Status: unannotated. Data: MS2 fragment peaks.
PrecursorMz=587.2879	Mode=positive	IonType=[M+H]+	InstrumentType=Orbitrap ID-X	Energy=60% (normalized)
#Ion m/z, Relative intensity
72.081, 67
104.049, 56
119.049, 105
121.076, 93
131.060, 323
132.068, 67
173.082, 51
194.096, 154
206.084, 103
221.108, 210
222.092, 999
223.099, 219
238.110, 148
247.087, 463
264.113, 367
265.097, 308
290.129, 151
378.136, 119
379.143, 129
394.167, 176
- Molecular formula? C34H34N8O2
- Candidate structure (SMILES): Cc1ccc(NC(=O)c2ccc(CN(CCN(C)C)C(=O)c3cccnc3)cc2)cc1Nc1nccc(-c2cccnc2)n1
- Record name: PDGFRalpha kinase inhibitor 1
